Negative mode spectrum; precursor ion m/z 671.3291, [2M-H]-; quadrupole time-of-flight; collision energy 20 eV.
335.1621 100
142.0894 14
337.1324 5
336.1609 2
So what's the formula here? C17H24N2O5. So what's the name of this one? 1-{[2-(4-methoxyphenoxy)ethyl]carbamoyl}-4-methylpiperidine-4-carboxylic acid. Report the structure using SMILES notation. O(CCNC(=O)N1CCC(C)(C(=O)O)CC1)c1ccc(OC)cc1.
